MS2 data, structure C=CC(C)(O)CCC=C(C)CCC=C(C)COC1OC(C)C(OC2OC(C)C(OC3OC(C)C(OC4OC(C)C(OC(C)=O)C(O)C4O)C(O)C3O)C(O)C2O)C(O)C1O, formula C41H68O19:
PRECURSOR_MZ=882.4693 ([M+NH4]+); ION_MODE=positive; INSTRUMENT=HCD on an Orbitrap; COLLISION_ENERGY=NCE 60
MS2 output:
m/z	83.0489	85.0281	71.0489	111.0438	105.0696	81.0696	95.0853	75.0438	119.0854	107.0853	67.0540	91.0539
height	100	92	58	58	32	22	21	21	20	17	16	16
